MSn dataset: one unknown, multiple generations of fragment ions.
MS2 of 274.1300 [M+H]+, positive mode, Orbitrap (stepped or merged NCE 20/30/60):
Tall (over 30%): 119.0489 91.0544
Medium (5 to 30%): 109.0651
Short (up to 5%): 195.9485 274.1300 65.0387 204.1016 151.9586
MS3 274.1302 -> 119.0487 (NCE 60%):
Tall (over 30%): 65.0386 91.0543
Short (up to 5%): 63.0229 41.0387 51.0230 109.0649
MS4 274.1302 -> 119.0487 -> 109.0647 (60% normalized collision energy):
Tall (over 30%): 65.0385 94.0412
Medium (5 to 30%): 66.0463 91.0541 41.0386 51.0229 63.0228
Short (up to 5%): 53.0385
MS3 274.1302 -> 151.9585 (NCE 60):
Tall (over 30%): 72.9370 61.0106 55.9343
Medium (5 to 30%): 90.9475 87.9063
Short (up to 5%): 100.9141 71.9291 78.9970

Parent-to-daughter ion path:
C13H16N5O2+ -(C5H9N5O)-> C8H7O+
FORMULA	C13H15N5O2
SMILES	Cc1ccc(C(=O)N2CCOC(c3nn[nH]n3)C2)cc1
